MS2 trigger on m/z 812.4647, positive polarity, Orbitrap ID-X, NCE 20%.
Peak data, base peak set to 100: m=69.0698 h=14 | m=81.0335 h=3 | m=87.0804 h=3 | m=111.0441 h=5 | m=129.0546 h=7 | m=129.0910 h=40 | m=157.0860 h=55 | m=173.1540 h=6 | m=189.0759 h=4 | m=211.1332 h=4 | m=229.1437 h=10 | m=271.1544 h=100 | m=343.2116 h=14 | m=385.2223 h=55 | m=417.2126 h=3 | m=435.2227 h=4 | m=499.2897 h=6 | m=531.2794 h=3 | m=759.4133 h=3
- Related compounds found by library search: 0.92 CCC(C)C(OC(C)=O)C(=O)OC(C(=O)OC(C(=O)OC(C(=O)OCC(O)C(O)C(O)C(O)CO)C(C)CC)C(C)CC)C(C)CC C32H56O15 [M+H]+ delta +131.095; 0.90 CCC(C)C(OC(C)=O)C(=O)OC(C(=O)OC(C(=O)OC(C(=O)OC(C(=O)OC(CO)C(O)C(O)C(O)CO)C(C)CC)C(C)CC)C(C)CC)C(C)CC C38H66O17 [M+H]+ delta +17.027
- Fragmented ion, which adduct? [M+NH4]+
- MolecularFormula: C38H66O17
- Identify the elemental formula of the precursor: C38H70NO17+
- Assign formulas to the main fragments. 385.2223 C20H33O7+; 271.1544 C14H23O5+; 157.0860 C8H13O3+
- If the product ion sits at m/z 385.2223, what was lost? C18H37NO10
- How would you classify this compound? Carboxylic acids and derivatives / Hexacarboxylic acids and derivatives
- Can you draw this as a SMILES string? O(C(=O)C(OC(=O)C(OC(=O)C(OC(C)=O)C(C)CC)C(C)CC)C(C)CC)C(C(=O)OC(C(=O)OCC(O)C(O)C(O)C(O)CO)C(C)CC)C(C)CC
